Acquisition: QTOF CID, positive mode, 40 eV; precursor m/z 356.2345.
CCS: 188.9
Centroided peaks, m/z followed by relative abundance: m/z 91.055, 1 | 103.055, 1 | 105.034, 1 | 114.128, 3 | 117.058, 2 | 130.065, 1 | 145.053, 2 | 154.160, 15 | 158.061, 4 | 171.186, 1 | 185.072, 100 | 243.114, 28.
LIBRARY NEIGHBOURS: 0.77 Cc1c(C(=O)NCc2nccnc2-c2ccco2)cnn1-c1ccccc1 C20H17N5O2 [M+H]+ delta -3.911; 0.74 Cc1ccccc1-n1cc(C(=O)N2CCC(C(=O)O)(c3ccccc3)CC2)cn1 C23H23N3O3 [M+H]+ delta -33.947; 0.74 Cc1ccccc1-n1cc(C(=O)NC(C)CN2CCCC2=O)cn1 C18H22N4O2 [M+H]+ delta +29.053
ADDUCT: [M+H]+
FORMULA: C21H29N3O2
FRAGMENTS: 243.114 C14H15N2O2+, 185.072 C11H9N2O+, 158.061 C10H8NO+, 154.160 C10H20N+
GROUPS: amide, tertiary amine, benzene ring, piperidine
SMILES: C(C(=O)NC(C)CN1CC(C)CC(C)C1)c1cc(-c2ccccc2)on1
NAME: N-[1-(3,5-dimethylpiperidin-1-yl)propan-2-yl]-2-(5-phenyl-1,2-oxazol-3-yl)acetamide
